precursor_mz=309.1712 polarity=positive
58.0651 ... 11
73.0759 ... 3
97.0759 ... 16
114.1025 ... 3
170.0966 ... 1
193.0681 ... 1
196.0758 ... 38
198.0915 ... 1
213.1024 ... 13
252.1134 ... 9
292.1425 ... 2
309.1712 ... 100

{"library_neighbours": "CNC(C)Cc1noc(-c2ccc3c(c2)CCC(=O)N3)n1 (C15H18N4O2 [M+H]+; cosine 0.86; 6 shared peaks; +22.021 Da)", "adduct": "[M+H]+", "candidate_formulas": "C18H20N4O (+0.7 ppm), C15H29FOS2 (-1.5 ppm), C8H18F2N10O (+2.0 ppm), C13H20F4N4 (+4.9 ppm); 11 CHNOPSFCl formulas within 5 ppm", "formula": "C18H20N4O", "fragments": "252.1134 C15H14N3O+, 58.0651 C3H8N+", "groups": "secondary amine; benzene ring; pyridine", "smiles": "CNC(C)Cc1noc(-c2ccc(-c3ccccc3)nc2C)n1", "instrument": "Orbitrap ID-X", "collision_energy": "NCE 20%"}
